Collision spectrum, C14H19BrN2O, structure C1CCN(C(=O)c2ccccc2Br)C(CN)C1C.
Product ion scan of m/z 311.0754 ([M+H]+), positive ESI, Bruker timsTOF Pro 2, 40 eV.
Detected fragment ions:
strong:
182.945 [C7H4BrO+]
medium:
95.086 [C7H11+] / 112.112 [C7H14N+] / 154.950 [C6H4Br+] / 294.049 [C14H17BrNO+]
weak:
67.055 [C5H7+] / 83.086 [C6H11+] / 168.966
